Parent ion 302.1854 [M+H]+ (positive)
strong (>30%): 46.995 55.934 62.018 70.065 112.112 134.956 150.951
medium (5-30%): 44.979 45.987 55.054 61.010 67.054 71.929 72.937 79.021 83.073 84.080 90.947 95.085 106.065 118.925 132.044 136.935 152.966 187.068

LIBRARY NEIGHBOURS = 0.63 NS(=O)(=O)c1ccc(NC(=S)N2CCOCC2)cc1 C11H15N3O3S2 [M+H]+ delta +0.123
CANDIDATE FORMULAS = C12H23F4N3O (+1.3 ppm), C10H20FN9O (+2.1 ppm), C17H23N3O2 (-3.0 ppm), C8H25FN7O2P (-3.4 ppm), C9H25ClFN7O (-4.0 ppm); 7 CHNOPSFCl formulas within 5 ppm
FORMULA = C17H23N3O2
PRECURSOR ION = C17H24N3O2+
INSTRUMENT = Orbitrap ID-X
COLLISION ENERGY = NCE 60
